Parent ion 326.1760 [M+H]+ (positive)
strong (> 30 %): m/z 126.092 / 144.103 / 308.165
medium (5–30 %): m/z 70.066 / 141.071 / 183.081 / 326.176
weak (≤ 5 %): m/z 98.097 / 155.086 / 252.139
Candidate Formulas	C10H24FN7O2S (-2.8 ppm), C20H23NO3 (+2.9 ppm), C13H28FN3OS2 (+9.0 ppm); 28 CHNOPSFCl formulas within 10 ppm
Formula	C20H23NO3
Fragments	308.165 C20H22NO2+, 252.139 C17H18NO+, 183.081 C13H11O+, 144.103 C7H14NO2+, 141.071 C11H9+, 126.092 C7H12NO+, 70.066 C4H8N+
Neutral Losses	H2O (water) to 308.165
Rdbe	10
Smiles	O=C(CCc1ccc2ccccc2c1)N(CC(C)C(=O)O)C1CC1
Instrument	Bruker timsTOF Pro 2
Collision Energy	20 eV
Ccs	170.2
